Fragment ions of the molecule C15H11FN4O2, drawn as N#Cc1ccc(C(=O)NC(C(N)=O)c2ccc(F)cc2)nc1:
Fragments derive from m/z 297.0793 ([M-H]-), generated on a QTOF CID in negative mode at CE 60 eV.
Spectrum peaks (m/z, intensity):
(65.0148 4) <C3HN2->
(95.0288 13) <C6H4F->
(103.0309 59)
(116.0262 100)
(177.0446 8)
(197.0549 5)
(209.0521 4) <C13H6FN2->
CCS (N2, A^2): 169.4
